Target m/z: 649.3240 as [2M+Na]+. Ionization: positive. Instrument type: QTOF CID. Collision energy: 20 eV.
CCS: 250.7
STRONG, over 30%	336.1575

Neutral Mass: 313.1678
Formula: C19H23NO3
